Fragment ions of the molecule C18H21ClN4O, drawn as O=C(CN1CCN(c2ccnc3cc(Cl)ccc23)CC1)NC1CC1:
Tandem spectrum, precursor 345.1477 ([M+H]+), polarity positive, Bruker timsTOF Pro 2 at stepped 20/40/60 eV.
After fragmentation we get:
Big peaks (30-100%): 345.1480
Mid-size peaks (5-30%): 205.0522,260.0952,177.0347,191.0372,164.0266,217.0537,169.0765,156.0688,245.0715,203.0383
Ion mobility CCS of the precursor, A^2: 186.8
